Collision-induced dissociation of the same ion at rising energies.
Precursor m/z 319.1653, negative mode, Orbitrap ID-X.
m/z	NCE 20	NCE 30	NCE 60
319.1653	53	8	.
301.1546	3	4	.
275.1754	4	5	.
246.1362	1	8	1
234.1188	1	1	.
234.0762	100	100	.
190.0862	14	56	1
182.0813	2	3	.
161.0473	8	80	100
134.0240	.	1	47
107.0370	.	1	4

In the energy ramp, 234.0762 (C12H12NO4-) starts as the base peak and 161.0473 (C9H7NO2-) ends as it.
adduct: [M-H]-
formula: C17H24N2O4
smiles: CCOc1ccc(NC(=O)CC(C(=O)O)N2CCCCC2)cc1
